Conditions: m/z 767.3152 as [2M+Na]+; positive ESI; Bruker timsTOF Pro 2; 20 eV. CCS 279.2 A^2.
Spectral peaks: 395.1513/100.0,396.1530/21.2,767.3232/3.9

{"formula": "C19H24N4O2S", "fragments": "395.1513 C19H24N4NaO2S+"}
